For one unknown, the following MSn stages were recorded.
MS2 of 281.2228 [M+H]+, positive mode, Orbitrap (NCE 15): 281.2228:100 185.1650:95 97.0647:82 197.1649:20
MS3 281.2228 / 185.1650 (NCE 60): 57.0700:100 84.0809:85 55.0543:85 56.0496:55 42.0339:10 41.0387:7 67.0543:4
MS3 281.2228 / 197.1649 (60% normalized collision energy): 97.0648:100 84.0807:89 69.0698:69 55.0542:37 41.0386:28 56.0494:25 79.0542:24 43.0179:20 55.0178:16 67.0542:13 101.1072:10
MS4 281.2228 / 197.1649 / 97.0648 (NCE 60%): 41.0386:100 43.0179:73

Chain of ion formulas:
C16H29N2O2+, minus C6H8O gives C10H21N2O+
C16H29N2O2+, minus C5H8O gives C11H21N2O+, minus C5H12N2 gives C6H9O+
Which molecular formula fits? C16H28N2O2
What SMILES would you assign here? CC(C)CC(=O)N1CCC(NC(=O)C2CC2(C)C)CC1
